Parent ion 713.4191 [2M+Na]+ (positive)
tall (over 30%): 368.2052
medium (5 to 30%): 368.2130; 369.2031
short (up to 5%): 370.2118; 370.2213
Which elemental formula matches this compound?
C18H27N5O2
Assigned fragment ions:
368.2052 C18H27N5NaO2+
Which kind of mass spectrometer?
Bruker timsTOF Pro 2
Energy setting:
40 eV
